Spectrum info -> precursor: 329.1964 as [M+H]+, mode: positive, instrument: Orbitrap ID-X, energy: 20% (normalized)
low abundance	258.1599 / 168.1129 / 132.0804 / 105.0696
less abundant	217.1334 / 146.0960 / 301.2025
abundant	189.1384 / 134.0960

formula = C18H24N4O2
smiles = CC(C)c1noc(CN2CCCNC(=O)C2Cc2ccccc2)n1
